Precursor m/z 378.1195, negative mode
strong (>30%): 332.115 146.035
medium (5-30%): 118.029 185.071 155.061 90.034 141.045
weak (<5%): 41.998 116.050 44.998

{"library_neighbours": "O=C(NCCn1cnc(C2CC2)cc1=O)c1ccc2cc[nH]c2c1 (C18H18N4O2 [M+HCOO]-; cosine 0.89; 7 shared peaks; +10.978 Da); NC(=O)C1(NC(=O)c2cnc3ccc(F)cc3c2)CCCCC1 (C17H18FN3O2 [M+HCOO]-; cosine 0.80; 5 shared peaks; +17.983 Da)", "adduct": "[M+HCOO]-", "neutral_mass": "333.1226", "formula": "C18H15N5O2", "fragments": "332.115 C18H14N5O2-; 185.071 C11H9N2O-; 146.035 C7H4N3O-", "neutral_losses": "CH2O2 (formic acid from the adduct) to 332.115", "smiles": "O=C(NCCn1nnc2ccccc2c1=O)c1c[nH]c2ccccc12", "instrument": "Orbitrap ID-X", "collision_energy": "merged NCE 15/20/60"}
